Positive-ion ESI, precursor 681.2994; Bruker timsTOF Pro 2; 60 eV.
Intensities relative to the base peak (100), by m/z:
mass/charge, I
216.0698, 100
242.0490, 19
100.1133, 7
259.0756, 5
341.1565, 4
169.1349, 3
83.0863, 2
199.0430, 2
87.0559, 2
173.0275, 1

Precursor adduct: [2M+H]+
Neutral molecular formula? C16H24N2O4S
Unsaturation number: 6
What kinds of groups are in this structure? sulfone, urea, benzene ring
Putative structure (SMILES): CS(=O)(=O)c1ccc(OCCNC(=O)NC2CCCCC2)cc1
